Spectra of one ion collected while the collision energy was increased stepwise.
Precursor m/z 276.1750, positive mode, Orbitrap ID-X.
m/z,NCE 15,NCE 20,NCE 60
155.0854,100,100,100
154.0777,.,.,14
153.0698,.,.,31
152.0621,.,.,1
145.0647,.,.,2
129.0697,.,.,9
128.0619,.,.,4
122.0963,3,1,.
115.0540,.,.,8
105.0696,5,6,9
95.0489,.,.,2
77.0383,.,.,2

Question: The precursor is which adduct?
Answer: [M+H]+
Question: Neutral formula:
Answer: C20H21N
Question: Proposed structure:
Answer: CC(NC(C)c1cccc2ccccc12)c1ccccc1
